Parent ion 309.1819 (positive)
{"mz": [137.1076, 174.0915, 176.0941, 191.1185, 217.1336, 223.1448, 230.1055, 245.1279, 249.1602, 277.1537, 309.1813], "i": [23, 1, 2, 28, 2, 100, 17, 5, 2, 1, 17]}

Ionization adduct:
[M+H]+
What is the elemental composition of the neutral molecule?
C16H24N2O4
What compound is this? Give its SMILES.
COC(C)C(=O)Nc1cc(C)c(NC(=O)C(C)OC)cc1C
Instrument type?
Bruker timsTOF Pro 2
Energy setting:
20 eV
Collision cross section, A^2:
181.1
